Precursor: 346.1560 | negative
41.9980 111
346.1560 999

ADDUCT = [M-H]-
NEUTRAL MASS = 347.1634
FORMULA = C21H21N3O2
DIAGNOSTIC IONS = 41.9980 = cyanate
SMILES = Cc1ccccc1C1NC(=O)NC2=C1C(=O)N(CCc1ccccc1)C2
INSTRUMENT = Orbitrap ID-X
COLLISION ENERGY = NCE 20%
